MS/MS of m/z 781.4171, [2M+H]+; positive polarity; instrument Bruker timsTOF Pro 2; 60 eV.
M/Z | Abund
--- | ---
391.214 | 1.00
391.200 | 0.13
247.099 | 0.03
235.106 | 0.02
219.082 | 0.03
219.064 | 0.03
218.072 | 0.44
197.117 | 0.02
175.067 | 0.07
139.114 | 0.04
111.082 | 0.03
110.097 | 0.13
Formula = C20H27FN4O3
Name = 3-[(3-ethoxy-1-hydroxy-2,2-dimethylcyclobutyl)methyl]-1-{[3-fluoro-4-(1H-imidazol-1-yl)phenyl]methyl}urea
Smiles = C1(OCC)CC(O)(CNC(=O)NCc2ccc(-n3ccnc3)c(F)c2)C1(C)C
